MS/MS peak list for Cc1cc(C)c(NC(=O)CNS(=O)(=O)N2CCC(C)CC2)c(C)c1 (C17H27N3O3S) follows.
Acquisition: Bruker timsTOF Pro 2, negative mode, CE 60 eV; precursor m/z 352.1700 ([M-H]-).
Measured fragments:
63.9623:38 64.9702:100 77.9663:3 78.9729:11 80.9637:2 91.9806:17 107.9754:4 134.0980:7 177.0697:14
